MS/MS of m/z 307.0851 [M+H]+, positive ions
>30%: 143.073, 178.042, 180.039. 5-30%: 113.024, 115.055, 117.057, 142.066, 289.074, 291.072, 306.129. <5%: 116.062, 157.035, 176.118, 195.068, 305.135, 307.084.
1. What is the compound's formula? C15H15ClN2O3
2. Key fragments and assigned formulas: 289.074 C15H14ClN2O2+, 178.042 C10H9ClN+, 143.073 C10H9N+
3. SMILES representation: O=C(O)C1CC1C(=O)NCCc1c[nH]c2ccc(Cl)cc12
4. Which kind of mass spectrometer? Bruker timsTOF Pro 2
5. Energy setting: stepped 20/40/60 eV
6. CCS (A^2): 166.0
